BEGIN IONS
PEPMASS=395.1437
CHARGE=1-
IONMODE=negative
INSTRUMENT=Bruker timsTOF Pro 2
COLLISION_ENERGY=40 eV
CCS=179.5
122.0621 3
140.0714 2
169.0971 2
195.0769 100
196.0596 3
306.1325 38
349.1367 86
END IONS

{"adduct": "[M+HCOO]-", "formula": "C15H21F3N2O4", "smiles": "NC(=O)C12CCOCC1CN(C(=O)C1(C(F)(F)F)CCOCC1)C2"}
